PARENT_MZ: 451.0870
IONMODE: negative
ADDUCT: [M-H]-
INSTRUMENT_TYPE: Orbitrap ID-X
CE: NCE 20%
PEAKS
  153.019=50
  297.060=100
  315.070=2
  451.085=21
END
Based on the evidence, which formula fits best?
C20H20O12
Groups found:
ester, phenol, alcohol, glycoside, benzene ring
Which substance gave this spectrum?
[(2R,3S,4S,5R,6S)-6-(3,4-dihydroxybenzoyl)oxy-3,4,5-trihydroxyoxan-2-yl]methyl 3,4-dihydroxybenzoate
Top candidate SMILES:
O=C(OCC1OC(OC(=O)c2ccc(O)c(O)c2)C(O)C(O)C1O)c1ccc(O)c(O)c1
